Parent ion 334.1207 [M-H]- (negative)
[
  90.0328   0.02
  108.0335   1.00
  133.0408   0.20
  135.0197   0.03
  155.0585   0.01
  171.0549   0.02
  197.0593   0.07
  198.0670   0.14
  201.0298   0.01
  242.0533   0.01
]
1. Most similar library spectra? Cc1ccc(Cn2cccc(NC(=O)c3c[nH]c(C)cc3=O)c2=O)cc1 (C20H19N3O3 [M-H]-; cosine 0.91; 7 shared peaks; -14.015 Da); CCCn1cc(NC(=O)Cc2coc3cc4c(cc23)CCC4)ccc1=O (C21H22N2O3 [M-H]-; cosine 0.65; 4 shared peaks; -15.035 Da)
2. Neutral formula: C19H17N3O3
3. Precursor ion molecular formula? C19H16N3O3-
4. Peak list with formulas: 198.0670 C11H8N3O-, 133.0408 C7H5N2O-, 108.0335 C5H4N2O-
5. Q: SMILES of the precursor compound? Cc1ccc(C(=O)Nc2cccn(Cc3ccccc3)c2=O)c(=O)[nH]1
6. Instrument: Bruker timsTOF Pro 2
7. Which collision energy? 60 eV
8. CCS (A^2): 188.7
